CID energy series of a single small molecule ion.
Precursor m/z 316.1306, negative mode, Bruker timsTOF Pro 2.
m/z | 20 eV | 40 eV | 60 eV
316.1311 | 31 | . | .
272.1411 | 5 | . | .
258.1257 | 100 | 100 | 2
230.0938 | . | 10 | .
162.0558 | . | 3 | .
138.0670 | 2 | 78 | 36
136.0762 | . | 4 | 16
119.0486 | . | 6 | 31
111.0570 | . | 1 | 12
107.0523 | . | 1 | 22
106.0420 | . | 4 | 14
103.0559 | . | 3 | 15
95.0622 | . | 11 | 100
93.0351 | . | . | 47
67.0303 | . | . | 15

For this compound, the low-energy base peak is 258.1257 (C14H16N3O2-) and the high-energy base peak is 95.0622 (C5H7N2-).
Q: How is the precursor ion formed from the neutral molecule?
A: [M-H]-
Q: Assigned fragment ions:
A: 258.1257 C14H16N3O2-, 138.0670 C6H8N3O-, 111.0570 C5H7N2O-, 107.0523 C7H7O-, 106.0420 C5H4N3-, 103.0559 C8H7-, 95.0622 C5H7N2-, 93.0351 C6H5O-
Q: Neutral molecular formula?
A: C16H19N3O4
Q: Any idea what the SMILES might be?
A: CCn1cc(C(=O)NCCc2ccc(OCC(=O)O)cc2)cn1
